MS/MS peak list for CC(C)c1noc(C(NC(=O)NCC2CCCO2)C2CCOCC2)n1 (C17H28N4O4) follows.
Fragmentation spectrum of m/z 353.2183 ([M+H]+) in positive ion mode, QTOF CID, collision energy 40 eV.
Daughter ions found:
strong (>30%): 114.0921 97.0655
medium (5-30%): 113.0716 102.0920 85.0655 79.0551
weak (<5%): 128.0710 100.0764 96.0813 84.0816 83.0499 67.0551
Collision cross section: 186.0
